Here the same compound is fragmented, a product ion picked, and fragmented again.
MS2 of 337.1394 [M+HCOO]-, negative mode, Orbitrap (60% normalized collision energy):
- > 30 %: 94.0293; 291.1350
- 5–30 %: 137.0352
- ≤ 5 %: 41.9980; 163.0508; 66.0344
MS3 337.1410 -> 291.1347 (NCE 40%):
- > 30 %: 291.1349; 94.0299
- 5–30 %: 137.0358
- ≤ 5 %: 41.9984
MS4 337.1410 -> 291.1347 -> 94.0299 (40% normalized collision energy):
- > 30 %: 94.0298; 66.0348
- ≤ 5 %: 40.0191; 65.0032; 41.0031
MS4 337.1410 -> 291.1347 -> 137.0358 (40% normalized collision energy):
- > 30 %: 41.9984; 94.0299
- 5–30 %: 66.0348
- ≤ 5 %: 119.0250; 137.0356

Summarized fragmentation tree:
C16H21N2O6- -(CH2O2)-> C15H19N2O4- -(C10H15NO3)-> C5H4NO-
C16H21N2O6- -(CH2O2)-> C15H19N2O4- -(C9H14O2)-> C6H5N2O2-
FORMULA: C15H20N2O4
SMILES: O=C(NC1CCOC2(CCOCC2)C1)c1cncc(O)c1
